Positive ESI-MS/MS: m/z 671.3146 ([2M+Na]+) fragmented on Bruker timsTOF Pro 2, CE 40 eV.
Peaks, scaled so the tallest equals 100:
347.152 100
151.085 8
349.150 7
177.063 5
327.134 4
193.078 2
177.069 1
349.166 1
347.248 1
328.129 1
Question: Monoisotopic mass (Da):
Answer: 324.1620
Question: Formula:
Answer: C15H24N4O2S
Question: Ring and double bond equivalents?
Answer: 6
Question: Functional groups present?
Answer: amide, urea, pyrrolidine, thiazole
Question: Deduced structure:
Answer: CC(C)(C)c1csc(CNC(=O)NCC(=O)N2CCCC2)n1
